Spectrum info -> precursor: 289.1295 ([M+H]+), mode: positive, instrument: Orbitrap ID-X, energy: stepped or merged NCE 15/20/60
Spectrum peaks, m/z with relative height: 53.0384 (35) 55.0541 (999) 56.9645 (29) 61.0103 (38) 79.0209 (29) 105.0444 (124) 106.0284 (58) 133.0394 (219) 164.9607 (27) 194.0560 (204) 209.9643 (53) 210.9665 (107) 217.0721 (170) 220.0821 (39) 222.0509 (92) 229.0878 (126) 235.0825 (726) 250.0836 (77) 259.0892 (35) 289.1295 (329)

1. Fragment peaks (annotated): 235.0825 C10H11N4O3+, 217.0721 C10H9N4O2+, 55.0541 C4H7+, 53.0384 C4H5+
2. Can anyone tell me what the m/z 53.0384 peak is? C4H5+
3. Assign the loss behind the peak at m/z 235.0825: C4H6
4. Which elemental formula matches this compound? C14H16N4O3
5. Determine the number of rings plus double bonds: 9
6. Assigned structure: CN(CC1CC1)C(=O)c1ccc2c(=O)[nH]c(=O)n(C)c2n1
